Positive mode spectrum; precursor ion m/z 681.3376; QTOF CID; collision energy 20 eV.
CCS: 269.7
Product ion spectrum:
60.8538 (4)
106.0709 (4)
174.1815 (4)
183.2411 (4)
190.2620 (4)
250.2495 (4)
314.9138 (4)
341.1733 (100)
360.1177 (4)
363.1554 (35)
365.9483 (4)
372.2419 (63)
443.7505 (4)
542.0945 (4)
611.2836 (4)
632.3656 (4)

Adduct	[2M+H]+
Neutral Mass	340.1648
Formula	C17H20N6O2
Smiles	CCC(C)n1nc(C(=O)Nc2nc3cc(C(N)=O)ccc3[nH]2)cc1C
Name	2-[1-(butan-2-yl)-5-methyl-1H-pyrazole-3-amido]-1H-1,3-benzodiazole-5-carboxamide
